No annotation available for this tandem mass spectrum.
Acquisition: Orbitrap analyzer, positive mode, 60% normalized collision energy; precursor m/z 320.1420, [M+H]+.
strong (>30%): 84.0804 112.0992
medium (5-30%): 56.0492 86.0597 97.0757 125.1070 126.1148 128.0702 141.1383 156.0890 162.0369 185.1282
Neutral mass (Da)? 319.1354. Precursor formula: C16H22N3O2S+. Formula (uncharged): C16H21N3O2S. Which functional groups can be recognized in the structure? carboxylic acid; tertiary amine; benzene ring; piperazine; thiazole. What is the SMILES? CC(c1nc2ccccc2s1)N1CCN(CCC(=O)O)CC1.
